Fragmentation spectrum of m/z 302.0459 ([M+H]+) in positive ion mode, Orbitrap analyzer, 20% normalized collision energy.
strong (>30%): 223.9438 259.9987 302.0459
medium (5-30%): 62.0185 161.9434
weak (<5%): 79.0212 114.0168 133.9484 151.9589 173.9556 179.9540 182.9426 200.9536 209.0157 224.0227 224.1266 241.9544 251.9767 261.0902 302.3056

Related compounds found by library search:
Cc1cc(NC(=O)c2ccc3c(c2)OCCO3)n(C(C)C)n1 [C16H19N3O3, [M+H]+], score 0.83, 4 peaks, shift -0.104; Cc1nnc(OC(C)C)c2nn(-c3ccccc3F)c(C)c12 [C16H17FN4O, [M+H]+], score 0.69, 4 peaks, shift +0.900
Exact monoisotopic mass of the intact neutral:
301.0385
Identify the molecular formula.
C12H13Cl2N3O2
Proposed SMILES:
Cc1n[nH]c(=O)n1-c1cc(OC(C)C)c(Cl)cc1Cl
